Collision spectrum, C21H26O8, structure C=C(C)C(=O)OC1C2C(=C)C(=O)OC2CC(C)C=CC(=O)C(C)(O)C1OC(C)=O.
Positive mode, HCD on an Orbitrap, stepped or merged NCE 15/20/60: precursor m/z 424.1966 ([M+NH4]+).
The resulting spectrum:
m/z  Relative intensity
347.149  100
261.112  67
243.101  37
69.033  29
215.107  25
321.133  22
239.149  21
201.091  21
145.101  18
155.085  15
173.096  15
424.197  15
